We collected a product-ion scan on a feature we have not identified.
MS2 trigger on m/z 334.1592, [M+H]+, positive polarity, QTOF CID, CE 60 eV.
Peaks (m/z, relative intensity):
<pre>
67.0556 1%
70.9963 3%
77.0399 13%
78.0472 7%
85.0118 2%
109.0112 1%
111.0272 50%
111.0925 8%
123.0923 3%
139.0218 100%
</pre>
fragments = 139.0218 C7H7OS+; 111.0925 C6H11N2+; 111.0272 C6H7S+
formula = C17H23N3O2S
rdbe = 8
groups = amide, thiophene, pyrazole
smiles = Cc1cc(C(=O)NC2CCOC2c2c(C)nn(C)c2C)c(C)s1
